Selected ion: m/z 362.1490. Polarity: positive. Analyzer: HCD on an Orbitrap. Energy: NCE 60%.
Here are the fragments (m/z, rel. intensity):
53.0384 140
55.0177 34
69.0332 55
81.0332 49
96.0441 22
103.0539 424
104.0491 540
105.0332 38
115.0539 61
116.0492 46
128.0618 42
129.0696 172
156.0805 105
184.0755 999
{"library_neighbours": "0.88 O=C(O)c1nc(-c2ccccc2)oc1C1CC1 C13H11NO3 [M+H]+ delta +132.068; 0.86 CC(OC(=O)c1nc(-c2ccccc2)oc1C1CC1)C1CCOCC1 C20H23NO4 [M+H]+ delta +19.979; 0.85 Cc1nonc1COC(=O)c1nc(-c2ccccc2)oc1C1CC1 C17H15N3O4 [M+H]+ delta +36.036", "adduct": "[M+H]+", "candidate_formulas": "C11H25F2N5O2S2 (-0.1 ppm), C15H30Cl2FNOS (+2.2 ppm), C21H19N3O3 (-2.5 ppm); 40 CHNOPSFCl formulas within 5 ppm", "formula": "C21H19N3O3", "precursor_ion": "C21H20N3O3+", "fragments": "184.0755 C12H10NO+; 156.0805 C11H10N+; 116.0492 C8H6N+; 105.0332 C7H5O+; 104.0491 C7H6N+", "smiles": "CNC(=O)c1cccc(NC(=O)c2nc(-c3ccccc3)oc2C2CC2)c1"}
